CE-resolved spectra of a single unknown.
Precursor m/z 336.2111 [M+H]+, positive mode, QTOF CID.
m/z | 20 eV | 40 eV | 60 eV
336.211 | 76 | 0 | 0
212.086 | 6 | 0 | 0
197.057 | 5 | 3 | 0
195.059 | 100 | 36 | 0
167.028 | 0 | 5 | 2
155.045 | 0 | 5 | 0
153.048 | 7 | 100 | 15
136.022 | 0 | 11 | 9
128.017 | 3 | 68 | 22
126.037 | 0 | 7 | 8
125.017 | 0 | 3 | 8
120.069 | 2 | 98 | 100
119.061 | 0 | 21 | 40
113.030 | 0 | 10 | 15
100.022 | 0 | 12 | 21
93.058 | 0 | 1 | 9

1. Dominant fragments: 195.059 C9H11N2OS+, 153.048 C7H9N2S+, 136.022 C7H6NS+, 100.022 C4H6NS+
2. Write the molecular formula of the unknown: C18H29N3OS
3. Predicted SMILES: CC(=O)N(c1nc(CNC(C)CC2CCCCC2)cs1)C1CC1
4. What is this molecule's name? N-[4-({[(2R)-1-cyclohexylpropan-2-yl]amino}methyl)-1,3-thiazol-2-yl]-N-cyclopropylacetamide
